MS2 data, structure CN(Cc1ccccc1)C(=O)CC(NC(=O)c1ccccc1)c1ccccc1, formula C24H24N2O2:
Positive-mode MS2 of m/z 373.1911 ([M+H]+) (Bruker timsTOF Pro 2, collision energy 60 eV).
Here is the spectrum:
77.039 (29), 91.055 (100), 103.055 (36), 105.034 (75), 120.081 (5), 131.050 (24)
CCS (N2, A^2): 193.0
